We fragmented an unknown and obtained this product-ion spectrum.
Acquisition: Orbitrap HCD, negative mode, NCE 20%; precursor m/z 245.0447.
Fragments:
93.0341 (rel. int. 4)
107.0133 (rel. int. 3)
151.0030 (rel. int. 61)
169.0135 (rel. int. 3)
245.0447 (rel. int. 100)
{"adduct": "[M-H]-", "formula": "C13H10O5", "class": "Benzenoids / Benzene and substituted derivatives", "smiles": "O=C(c1ccc(O)cc1)c1c(O)cc(O)cc1O", "name": "iriflophenone"}
